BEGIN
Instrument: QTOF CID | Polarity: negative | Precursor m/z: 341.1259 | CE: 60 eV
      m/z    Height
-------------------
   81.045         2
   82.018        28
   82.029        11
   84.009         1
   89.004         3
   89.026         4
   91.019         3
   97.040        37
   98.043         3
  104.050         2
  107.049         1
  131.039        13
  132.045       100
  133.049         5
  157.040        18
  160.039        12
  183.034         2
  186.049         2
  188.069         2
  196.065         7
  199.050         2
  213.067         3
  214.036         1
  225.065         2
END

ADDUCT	[M-H]-
FORMULA	C17H18N4O4
PRECURSOR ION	C17H17N4O4-
FRAGMENTS	160.039 C9H6NO2-; 157.040 C9H5N2O-; 132.045 C8H6NO-; 97.040 C4H5N2O-; 82.018 C3H2N2O-
SMILES	Cc1nc2ccc(C(=O)NC3COCC3Oc3cnn(C)c3)cc2o1
